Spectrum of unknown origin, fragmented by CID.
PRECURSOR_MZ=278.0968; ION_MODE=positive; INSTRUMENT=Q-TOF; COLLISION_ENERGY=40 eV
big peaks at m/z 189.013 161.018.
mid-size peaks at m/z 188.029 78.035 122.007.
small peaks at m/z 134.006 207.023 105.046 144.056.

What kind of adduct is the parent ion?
[M+H]+
Which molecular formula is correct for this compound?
C13H15N3O2S
Calculate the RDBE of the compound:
8
Structure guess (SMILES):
CCC(CO)NC(=O)c1csc(-c2ccccn2)n1
